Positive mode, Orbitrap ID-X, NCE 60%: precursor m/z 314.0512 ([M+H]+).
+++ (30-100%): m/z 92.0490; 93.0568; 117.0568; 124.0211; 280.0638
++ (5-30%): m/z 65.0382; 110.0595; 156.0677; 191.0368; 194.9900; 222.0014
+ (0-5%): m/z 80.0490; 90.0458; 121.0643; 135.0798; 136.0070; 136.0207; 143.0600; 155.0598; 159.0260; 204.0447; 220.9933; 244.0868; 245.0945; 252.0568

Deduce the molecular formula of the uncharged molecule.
C16H12ClN3S
Structural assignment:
Clc1ccc(-c2ccc(SCc3cccnc3)nn2)cc1
